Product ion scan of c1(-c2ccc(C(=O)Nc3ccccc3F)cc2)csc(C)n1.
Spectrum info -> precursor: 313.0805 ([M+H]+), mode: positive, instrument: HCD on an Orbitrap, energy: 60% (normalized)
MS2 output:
strong (>30%): 110.040 [C6H5FN+] 135.026 174.037 [C10H8NS+] 176.053 [C10H10NS+] 202.032 [C11H8NOS+]
medium (5-30%): 83.029 90.033 [C6H4N+] 91.054 138.035 [C7H5FNO+]
weak (<5%): 133.010 134.018
